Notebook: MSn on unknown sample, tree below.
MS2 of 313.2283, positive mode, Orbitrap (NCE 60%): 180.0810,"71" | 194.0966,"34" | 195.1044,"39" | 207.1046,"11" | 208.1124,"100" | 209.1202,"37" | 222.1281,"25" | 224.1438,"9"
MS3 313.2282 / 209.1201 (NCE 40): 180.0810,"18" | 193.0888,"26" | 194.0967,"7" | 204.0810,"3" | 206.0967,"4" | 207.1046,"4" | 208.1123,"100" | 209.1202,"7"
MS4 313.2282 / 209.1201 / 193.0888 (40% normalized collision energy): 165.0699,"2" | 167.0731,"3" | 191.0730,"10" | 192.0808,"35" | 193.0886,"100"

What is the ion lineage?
C20H29N2O+, minus C5H14NO gives C15H15N+, minus CH4 gives C14H11N+
Q: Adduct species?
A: [M+H]+
Q: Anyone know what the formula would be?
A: C20H28N2O
Q: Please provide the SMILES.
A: CCc1cccc(CC)c1C(OCCN(C)C)c1ccncc1
